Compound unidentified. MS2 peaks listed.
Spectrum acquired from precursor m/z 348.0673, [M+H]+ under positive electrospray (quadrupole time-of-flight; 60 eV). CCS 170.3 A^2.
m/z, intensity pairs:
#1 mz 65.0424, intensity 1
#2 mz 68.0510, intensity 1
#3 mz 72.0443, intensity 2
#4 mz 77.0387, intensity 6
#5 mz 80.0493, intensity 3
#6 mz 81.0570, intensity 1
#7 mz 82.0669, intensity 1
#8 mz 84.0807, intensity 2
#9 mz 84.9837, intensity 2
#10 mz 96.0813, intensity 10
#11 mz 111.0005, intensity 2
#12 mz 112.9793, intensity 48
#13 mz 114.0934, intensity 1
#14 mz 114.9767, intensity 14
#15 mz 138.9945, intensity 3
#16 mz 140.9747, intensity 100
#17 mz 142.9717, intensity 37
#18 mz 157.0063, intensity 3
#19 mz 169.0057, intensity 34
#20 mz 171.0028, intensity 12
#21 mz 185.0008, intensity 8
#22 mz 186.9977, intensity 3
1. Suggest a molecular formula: C14H18ClNO5S
2. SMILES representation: CC1CN(S(=O)(=O)c2cc3c(cc2Cl)OCCO3)CC1CO
3. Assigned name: [(3S,4S)-1-[(7-chloro-2,3-dihydro-1,4-benzodioxin-6-yl)sulfonyl]-4-methylpyrrolidin-3-yl]methanol
